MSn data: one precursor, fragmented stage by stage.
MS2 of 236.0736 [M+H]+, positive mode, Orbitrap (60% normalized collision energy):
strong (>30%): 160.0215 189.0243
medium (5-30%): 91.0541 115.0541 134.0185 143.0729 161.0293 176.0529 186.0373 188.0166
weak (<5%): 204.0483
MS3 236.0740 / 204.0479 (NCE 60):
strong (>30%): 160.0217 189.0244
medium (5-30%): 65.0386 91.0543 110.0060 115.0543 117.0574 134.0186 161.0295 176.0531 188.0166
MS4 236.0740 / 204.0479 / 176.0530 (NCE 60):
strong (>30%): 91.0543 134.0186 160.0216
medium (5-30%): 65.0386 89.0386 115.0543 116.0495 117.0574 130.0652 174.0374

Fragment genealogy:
C12H14NO2S+, minus CH4O gives C11H10NOS+, minus CO gives C10H10NS+
{"formula": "C12H13NO2S", "smiles": "n1(-c2ccsc2C(=O)OC)c(C)ccc1C"}
